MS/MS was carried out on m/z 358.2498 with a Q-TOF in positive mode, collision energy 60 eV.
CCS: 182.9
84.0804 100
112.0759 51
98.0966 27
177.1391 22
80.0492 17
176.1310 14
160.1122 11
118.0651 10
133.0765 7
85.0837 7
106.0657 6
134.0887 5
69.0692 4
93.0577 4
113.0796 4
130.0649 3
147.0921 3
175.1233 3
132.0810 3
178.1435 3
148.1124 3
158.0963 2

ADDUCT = [M+H]+
CANDIDATE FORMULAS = C14H31N9S (+0.6 ppm), C13H33ClFN7O (+1.7 ppm), C21H31N3O2 (+2.5 ppm); 21 CHNOPSFCl formulas within 10 ppm
FORMULA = C21H31N3O2
FRAGMENTS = 177.1391 C11H17N2+; 112.0759 C6H10NO+; 98.0966 C6H12N+; 84.0804 C5H10N+; 80.0492 C5H6N+
DIAGNOSTIC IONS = 84.0804 = tetrahydropyridinium (piperidine type)
RDBE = 8
SMILES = CC(C)C(=O)N1CCCC(C(=O)N2CCCCCC2c2ccncc2)C1
